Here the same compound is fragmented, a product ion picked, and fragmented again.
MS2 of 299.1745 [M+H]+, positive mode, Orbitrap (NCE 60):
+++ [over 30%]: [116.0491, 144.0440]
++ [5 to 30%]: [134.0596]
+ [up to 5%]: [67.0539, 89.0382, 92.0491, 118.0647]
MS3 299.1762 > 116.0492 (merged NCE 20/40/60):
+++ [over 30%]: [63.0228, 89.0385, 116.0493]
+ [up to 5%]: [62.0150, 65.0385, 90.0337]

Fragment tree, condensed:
C18H23N2O2+ -(C10H17NO2)-> C8H6N+
Candidate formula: C18H22N2O2. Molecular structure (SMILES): n12ccccc1cc(C(=O)NCC1CCOC3(CCC3)C1)c2.
